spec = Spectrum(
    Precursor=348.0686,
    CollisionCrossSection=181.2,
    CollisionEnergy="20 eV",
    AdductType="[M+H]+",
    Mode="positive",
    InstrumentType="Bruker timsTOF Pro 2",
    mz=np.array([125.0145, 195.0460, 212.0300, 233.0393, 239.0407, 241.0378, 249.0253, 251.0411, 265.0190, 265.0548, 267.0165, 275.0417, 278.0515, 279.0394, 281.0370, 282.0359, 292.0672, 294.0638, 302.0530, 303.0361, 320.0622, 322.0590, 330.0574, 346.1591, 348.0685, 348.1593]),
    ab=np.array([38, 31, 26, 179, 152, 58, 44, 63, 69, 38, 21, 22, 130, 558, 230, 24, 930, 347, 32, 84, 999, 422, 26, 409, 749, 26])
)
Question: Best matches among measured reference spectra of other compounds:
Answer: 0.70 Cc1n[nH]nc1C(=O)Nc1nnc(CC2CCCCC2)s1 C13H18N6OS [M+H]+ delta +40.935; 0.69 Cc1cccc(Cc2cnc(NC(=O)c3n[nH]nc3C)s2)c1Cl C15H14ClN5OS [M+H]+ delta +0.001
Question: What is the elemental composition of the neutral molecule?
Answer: C15H14ClN5OS
Question: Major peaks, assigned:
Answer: 265.0190 C12H10ClN2OS+; 249.0253 C12H10ClN2S+; 239.0407 C11H12ClN2S+; 125.0145 C7H6Cl+
Question: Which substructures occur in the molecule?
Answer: amide, benzene ring, thiazole, aryl chloride
Question: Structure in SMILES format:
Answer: Cc1n[nH]nc1C(=O)Nc1nc(C)c(Cc2ccccc2Cl)s1
